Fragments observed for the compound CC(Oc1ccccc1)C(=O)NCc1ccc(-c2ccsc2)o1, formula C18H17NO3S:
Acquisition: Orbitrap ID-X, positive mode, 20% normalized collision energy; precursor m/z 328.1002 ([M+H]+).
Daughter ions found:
m_z = np.array([107.0488,116.0164,145.0285,163.0211,234.0592,328.0979])
abundance = np.array([351,64,82,999,148,106])
